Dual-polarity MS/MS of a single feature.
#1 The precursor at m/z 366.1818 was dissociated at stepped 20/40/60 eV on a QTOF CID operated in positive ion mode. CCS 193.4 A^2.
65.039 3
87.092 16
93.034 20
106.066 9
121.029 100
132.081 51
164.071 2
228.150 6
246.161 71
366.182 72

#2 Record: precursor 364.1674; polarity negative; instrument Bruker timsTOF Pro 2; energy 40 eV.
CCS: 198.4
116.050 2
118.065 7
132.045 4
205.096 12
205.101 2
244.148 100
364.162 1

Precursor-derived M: 365.1745 from 366.1818 as [M+H]+, 365.1747 from 364.1674 as [M-H]-.
Question: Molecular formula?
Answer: C21H23N3O3
Question: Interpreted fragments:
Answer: from the [M+H]+ precursor, 246.161 C14H20N3O+; 132.081 C9H10N+; 121.029 C7H5O2+; 93.034 C6H5O+; 87.092 C4H11N2+
Question: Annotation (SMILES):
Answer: O=C1Nc2ccccc2CCC1N1CCN(C(=O)c2ccc(O)cc2)CC1
